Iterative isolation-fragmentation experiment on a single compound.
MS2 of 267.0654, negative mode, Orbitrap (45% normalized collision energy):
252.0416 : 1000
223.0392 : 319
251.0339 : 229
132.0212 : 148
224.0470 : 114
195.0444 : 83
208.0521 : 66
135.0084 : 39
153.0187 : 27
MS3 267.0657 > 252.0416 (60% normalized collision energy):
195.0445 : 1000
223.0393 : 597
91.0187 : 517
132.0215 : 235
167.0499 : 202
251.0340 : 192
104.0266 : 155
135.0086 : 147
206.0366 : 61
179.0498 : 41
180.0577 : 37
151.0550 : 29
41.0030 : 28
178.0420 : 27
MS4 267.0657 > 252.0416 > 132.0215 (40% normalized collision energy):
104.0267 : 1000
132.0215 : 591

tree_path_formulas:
C16H11O4- -(CH3)-> C15H8O4- -(C7H4O2)-> C8H4O2-
Which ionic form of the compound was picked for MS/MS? [M-H]-. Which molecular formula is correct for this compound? C16H12O4. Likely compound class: Phenylpropanoids and polyketides > Isoflavonoids > O-methylated isoflavonoids. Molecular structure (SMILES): c1cc2c(=O)c(-c3ccc(OC)cc3)coc2cc1O. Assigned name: formononetin.
